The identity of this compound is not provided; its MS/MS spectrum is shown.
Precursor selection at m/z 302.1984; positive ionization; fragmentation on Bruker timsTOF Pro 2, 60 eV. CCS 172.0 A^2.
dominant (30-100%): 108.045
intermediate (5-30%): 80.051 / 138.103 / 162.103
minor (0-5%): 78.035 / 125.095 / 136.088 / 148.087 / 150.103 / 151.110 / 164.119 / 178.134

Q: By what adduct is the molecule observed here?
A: [M+H]+
Q: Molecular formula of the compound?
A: C16H23N5O
Q: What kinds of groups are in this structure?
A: amide, piperidine
Q: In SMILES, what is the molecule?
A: CC(C)c1nc(C2CCCCN2C(=O)c2cccn2C)n[nH]1
